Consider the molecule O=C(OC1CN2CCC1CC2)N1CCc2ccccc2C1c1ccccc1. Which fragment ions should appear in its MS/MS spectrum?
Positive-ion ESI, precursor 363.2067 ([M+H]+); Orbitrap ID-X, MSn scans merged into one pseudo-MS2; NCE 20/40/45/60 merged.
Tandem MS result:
51.0229/24 C4H3+ | 67.0415/6 C4H5N+ | 77.0384/9 C6H5+ | 81.0696/11 C6H9+ | 82.0649/54 C5H8N+ | 89.0384/8 C7H5+ | 91.0541/36 C7H7+ | 95.0490/32 C6H7O+ | 105.0333/31 | 110.0962/84 C7H12N+ | 115.0541/51 C9H7+ | 152.0619/8 | 178.0776/40 C14H10+ | 193.1010/100 C15H13+ | 236.1067/7 C16H14NO+ | 363.2060/39 C23H27N2O2+
